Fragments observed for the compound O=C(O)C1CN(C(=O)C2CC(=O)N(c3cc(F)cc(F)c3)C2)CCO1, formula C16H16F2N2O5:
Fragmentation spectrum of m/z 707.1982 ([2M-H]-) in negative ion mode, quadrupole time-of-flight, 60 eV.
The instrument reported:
(124.040 3)
(130.051 50)
(142.051 4)
(168.066 100)
(222.037 9)
(240.047 9)
